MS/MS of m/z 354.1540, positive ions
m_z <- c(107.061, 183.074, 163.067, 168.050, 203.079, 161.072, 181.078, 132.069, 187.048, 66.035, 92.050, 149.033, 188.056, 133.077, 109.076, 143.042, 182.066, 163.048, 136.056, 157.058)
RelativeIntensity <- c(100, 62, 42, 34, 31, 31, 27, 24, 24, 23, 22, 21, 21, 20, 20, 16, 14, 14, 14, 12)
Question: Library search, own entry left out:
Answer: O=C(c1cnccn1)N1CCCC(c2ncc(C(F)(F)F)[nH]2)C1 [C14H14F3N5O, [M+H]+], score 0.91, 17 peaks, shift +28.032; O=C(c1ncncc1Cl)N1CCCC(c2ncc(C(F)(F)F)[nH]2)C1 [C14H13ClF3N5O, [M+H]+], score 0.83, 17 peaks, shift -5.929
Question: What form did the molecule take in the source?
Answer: [M+H]+
Question: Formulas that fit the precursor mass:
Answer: C16H18F3N5O (+1.1 ppm), C18H27NO2S2 (-4.5 ppm), C10H20F5N5O3 (-5.4 ppm), C15H20FN5O4 (-9.1 ppm); 55 CHNOPSFCl formulas within 10 ppm
Question: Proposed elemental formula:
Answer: C16H18F3N5O
Question: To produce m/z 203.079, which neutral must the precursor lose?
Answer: C7H9N3O
Question: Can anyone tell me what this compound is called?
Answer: 2,4-dimethyl-6-{3-[5-(trifluoromethyl)-1H-imidazol-2-yl]piperidine-1-carbonyl}pyrimidine
Question: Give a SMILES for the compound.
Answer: Cc1cc(C(=O)N2CCCC(c3ncc(C(F)(F)F)[nH]3)C2)nc(C)n1
Question: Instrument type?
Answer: Bruker timsTOF Pro 2
Question: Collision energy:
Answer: 60 eV
Question: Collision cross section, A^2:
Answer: 174.1
